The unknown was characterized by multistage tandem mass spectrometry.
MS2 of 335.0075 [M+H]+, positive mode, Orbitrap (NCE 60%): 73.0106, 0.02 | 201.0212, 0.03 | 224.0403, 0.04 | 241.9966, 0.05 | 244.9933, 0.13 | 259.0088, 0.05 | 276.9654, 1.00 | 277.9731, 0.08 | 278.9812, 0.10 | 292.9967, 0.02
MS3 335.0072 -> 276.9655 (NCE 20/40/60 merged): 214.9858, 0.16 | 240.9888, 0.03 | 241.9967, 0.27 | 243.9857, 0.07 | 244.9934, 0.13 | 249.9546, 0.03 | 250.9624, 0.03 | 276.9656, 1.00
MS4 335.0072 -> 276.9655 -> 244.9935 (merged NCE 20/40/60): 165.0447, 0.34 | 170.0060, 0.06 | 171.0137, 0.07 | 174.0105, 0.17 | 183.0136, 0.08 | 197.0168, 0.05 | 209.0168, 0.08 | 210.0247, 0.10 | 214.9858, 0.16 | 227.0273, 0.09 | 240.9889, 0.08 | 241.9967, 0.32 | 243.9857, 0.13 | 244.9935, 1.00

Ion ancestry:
C15H12ClN2OS2+ -(C3H6O)-> C12H6ClN2S2+ -(S)-> C12H6ClN2S+
1. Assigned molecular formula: C15H11ClN2OS2
2. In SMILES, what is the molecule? CC(=O)CSc1ncnc2scc(-c3ccc(Cl)cc3)c12
3. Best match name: 1-{[5-(4-chlorophenyl)thieno[2,3-d]pyrimidin-4-yl]sulfanyl}acetone
